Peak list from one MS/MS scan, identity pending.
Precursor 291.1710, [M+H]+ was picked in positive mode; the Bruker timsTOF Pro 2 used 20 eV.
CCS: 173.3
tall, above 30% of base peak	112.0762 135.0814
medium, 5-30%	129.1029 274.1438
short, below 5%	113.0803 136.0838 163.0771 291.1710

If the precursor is [M+H]+, then M = 291.1710 - 1.0073 = 290.1637 Da.
Q: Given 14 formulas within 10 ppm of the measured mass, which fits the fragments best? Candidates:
C9H22N8OS 0.0 ppm, 98%
C16H22N2O3 +2.3 ppm, 98%
C10H23N6O2P +5.9 ppm, 97%
C9H19FN8O2 +7.7 ppm, 98%
Coverage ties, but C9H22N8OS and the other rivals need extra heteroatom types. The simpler C16H22N2O3 is right (+2.3 ppm; RDBE 7).
Peak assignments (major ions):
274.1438 C16H20NO3+, loss of ammonia (H3N)
135.0814 C9H11O+, loss of C7H12N2O2
129.1029 C6H13N2O+, loss of C10H10O2
112.0762 C6H10NO+, loss of C10H13NO2
Observed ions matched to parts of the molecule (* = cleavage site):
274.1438 *C(=O)C1CC(N(C)C(=O)C(C)c2cccc(OC)c2)C1
135.0814 *C(C)c1cccc(OC)c1
129.1029 *N(C)C1CC(C(N)=O)C1
Pretty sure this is COc1cccc(C(C)C(=O)N(C)C2CC(C(N)=O)C2)c1 - formula checks out as C16H22N2O3.
